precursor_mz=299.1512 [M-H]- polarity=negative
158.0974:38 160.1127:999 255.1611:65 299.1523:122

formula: C16H20N4O2
smiles: CC1CCCN(Cc2cn(CC(=O)O)nn2)c2ccccc21
instrument: Bruker timsTOF Pro 2
collision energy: 20/40/60 eV combined
ccs: 179.4
